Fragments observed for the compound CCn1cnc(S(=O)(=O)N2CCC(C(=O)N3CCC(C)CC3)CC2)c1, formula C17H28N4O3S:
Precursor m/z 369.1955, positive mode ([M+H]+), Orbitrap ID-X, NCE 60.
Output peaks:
MAJOR (>30%) | 100.112 [C6H14N+]; 177.033; 188.049 [C6H10N3O2S+]
MODERATE (5-30%) | 56.049 [C3H6N+]; 67.054 [C5H7+]; 82.065 [C5H8N+]; 98.096 [C6H12N+]; 127.032; 143.027 [C5H7N2OS+]; 145.043 [C5H9N2OS+]; 154.123 [C9H16NO+]; 242.096 [C10H16N3O2S+]
